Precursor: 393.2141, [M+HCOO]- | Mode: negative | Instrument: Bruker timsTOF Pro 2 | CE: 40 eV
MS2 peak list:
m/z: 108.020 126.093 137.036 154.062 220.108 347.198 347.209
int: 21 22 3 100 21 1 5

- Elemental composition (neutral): C18H28N4O3
- Which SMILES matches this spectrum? CCOC(=O)c1c[nH]n(C2CCN(C(=O)C3(C)CCCC3)CC2)c1=N
- What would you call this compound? ethyl 3-imino-2-[1-(1-methylcyclopentanecarbonyl)piperidin-4-yl]-2,3-dihydro-1H-pyrazole-4-carboxylate
